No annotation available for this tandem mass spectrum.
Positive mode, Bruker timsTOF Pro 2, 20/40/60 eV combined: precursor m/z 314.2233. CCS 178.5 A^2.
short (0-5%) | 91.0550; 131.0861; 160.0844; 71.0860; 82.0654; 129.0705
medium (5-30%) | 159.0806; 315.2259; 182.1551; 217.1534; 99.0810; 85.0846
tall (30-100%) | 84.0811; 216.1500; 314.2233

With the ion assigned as [M+H]+, the free molecule has mass 314.2233 - 1.0073 = 313.2160.
Accurate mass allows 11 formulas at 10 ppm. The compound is C19H27N3O (+2.0 ppm, 8 rings plus double bonds).
Observed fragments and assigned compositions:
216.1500 C13H18N3+, loss of C6H10O
182.1551 C11H20NO+, loss of C8H8N2
99.0810 C6H11O+, loss of C13H17N3
91.0550 C7H7+, loss of C12H21N3O; benzyl/tropylium
84.0811 C5H10N+, loss of C14H18N2O; tetrahydropyridinium (piperidine type)
Substructure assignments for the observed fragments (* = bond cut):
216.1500 *N1CCC(Nc2ccc(CC#N)cc2)CC1
182.1551 *C1CCN(C(=O)CC(C)(C)C)CC1
99.0810 *C(=O)CC(C)(C)C
91.0550 *Cc1ccc(*)cc1
Which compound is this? 2-(4-{[1-(3,3-dimethylbutanoyl)piperidin-4-yl]amino}phenyl)acetonitrile, C19H27N3O, SMILES CC(C)(C)CC(=O)N1CCC(Nc2ccc(CC#N)cc2)CC1.
